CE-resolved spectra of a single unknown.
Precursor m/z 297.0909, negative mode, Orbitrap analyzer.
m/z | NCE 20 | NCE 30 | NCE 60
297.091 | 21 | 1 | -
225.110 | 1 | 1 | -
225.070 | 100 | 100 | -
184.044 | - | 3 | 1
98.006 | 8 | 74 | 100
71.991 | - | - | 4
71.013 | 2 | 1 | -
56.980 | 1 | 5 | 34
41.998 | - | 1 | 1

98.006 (C4H4NS-) becomes the base peak at high energy, while 225.070 (C10H13N2O2S-) holds that role at low energy.
In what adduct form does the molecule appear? [M-H]-. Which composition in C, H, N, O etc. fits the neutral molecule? C13H18N2O4S. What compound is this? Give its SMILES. Cc1nscc1C(=O)N(CCC(=O)O)CC1CCCO1.
